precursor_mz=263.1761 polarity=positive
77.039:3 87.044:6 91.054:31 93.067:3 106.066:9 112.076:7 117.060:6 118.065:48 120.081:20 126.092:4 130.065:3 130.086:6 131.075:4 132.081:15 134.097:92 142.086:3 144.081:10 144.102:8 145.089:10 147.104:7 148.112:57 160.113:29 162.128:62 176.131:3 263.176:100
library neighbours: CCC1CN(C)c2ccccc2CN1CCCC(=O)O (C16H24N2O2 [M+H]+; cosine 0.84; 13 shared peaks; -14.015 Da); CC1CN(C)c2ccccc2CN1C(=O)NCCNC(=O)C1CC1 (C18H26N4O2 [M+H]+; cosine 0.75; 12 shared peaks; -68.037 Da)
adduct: [M+H]+
neutral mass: 262.1681
candidate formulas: C8H22N8S (0.0 ppm), C12H23FN2O3 (-1.7 ppm), C15H22N2O2 (+2.7 ppm), C10H23ClN6 (+5.9 ppm); 7 CHNOPSFCl formulas within 10 ppm
formula: C15H22N2O2
precursor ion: C15H23N2O2+
fragments: 162.128 C11H16N+, 160.113 C11H14N+, 148.112 C10H14N+, 134.097 C9H12N+, 132.081 C9H10N+, 120.081 C8H10N+, 118.065 C8H8N+, 91.054 C7H7+
smiles: CC1CN(C)c2ccccc2CN1CCCC(=O)O
name: 4-(1,3-dimethyl-2,3,4,5-tetrahydro-1H-1,4-benzodiazepin-4-yl)butanoic acid
instrument: Bruker timsTOF Pro 2
collision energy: stepped 20/40/60 eV
ccs: 157.8
